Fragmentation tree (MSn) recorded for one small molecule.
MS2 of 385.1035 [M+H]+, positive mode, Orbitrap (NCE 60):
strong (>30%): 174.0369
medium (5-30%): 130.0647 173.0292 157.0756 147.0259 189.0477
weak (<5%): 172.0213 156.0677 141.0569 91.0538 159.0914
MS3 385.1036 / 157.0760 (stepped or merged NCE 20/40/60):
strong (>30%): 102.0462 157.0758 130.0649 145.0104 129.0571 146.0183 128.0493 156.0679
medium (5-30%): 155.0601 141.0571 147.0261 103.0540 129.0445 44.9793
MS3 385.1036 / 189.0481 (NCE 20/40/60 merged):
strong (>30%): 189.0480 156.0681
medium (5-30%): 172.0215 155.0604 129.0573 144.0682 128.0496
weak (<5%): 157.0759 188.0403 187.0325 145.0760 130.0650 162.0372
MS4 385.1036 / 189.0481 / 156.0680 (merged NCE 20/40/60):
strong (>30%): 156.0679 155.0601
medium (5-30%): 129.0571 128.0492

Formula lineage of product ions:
C20H21N2O2S2+, minus C10H12O2S gives C10H9N2S+, minus HS gives C10H8N2+
Q: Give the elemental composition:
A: C20H20N2O2S2
Q: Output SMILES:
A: O=S(=O)(NCc1cccnc1-c1cccs1)c1ccc2c(c1)CCCC2
